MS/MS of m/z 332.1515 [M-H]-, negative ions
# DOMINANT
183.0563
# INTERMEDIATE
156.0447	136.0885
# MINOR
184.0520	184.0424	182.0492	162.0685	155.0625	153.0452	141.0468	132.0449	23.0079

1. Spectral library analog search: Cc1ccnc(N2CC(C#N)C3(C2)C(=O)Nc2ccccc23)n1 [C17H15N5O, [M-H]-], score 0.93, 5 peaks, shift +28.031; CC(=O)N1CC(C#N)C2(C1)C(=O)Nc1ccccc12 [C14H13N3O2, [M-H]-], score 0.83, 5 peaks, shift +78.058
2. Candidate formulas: C19H19N5O (-0.6 ppm), C13H26F3NO3S (+0.7 ppm), C16H25F2NO2S (+4.1 ppm), C11H23F4N5S (-6.8 ppm), C8H25Cl2N9O (+8.6 ppm); 34 CHNOPSFCl formulas within 10 ppm
3. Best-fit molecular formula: C19H19N5O
4. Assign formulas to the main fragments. 184.0520 C10H6N3O-; 183.0563 C11H7N2O-; 156.0447 C10H6NO-; 136.0885 C7H10N3-
5. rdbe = 13
6. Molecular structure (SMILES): C1(C#N)CN(c2nc(C)nc(C)c2C)CC12C(=O)Nc1ccccc12
7. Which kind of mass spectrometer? Bruker timsTOF Pro 2
8. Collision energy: 40 eV
9. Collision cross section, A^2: 275.5
